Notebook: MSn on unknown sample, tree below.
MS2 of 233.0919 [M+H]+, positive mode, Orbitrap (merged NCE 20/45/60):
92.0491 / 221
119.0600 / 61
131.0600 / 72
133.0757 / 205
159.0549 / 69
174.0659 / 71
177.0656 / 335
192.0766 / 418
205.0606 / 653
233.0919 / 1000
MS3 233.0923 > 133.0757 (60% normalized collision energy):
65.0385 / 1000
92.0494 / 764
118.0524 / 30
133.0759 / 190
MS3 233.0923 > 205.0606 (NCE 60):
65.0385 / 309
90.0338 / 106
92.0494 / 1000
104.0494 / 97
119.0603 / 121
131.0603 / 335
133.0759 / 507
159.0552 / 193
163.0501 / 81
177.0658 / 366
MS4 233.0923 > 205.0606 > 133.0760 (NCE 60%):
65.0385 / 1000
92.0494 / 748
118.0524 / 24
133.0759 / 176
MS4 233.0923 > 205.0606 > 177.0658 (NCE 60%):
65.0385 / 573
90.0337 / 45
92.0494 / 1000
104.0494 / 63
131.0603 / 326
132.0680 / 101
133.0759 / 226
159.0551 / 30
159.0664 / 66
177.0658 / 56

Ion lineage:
C12H13N2O3+ -(C4H4O3)-> C8H9N2+
C12H13N2O3+ -(C2H4)-> C10H9N2O3+ -(C2O3)-> C8H9N2+
C12H13N2O3+ -(C2H4)-> C10H9N2O3+ -(CO)-> C9H9N2O2+
Formula: C12H12N2O3
Smiles: CCn1c(=O)c(C)nc2cc(C(=O)O)ccc21
